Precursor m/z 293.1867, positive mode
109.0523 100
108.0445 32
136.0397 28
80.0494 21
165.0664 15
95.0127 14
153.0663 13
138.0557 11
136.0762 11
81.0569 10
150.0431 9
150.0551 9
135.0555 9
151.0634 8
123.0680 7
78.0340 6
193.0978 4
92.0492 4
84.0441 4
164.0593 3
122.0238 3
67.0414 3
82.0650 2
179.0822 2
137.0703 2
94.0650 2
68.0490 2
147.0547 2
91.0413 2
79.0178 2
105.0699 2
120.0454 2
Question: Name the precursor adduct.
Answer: [M+H]+
Question: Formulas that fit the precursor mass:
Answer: C16H24N2O3 (+2.5 ppm), C11H25ClN6O (+5.4 ppm), C10H25N6O2P (+6.0 ppm), C16H24F4 (-6.8 ppm), C11H22F2N6O (-9.9 ppm); 14 CHNOPSFCl formulas within 10 ppm
Question: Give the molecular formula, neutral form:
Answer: C16H24N2O3
Question: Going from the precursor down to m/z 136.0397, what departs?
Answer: C9H19NO
Question: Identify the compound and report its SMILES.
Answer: O1CCC(CNC(=O)c2ccc(=O)n(C)c2)C1C(C)(C)C
Question: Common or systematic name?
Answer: N-{[(2S,3R)-2-tert-butyloxolan-3-yl]methyl}-1-methyl-6-oxo-1,6-dihydropyridine-3-carboxamide
Question: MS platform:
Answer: Bruker timsTOF Pro 2
Question: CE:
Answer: 60 eV
Question: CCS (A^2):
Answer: 178.2
